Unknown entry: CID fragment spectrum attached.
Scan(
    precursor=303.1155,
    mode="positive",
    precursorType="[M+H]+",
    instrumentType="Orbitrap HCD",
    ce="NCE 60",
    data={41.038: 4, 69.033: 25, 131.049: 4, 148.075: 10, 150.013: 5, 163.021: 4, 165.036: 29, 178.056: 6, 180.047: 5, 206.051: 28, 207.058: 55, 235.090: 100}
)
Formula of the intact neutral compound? C16H18N2O2S
What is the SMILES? CCOc1ccc(-c2nc(NC(=O)C3CC3)sc2C)cc1
